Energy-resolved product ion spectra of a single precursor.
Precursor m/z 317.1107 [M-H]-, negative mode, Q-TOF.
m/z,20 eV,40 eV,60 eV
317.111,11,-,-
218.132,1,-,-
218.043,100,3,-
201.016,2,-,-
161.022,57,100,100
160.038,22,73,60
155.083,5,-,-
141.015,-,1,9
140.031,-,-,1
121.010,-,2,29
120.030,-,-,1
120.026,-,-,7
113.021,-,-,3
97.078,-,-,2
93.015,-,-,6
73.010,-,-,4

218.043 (C9H7F3NO2-) dominates at low energy and 161.022 (C7H4F3O-) at high energy.
{"fragments": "218.043 C9H7F3NO2-, 161.022 C7H4F3O-, 121.010 C7H2FO-", "formula": "C14H17F3N2O3", "smiles": "c1ccc(OCC(=O)NC(=O)NC(C)(C)C)cc1C(F)(F)F", "name": "3-tert-butyl-1-{2-[3-(trifluoromethyl)phenoxy]acetyl}urea"}
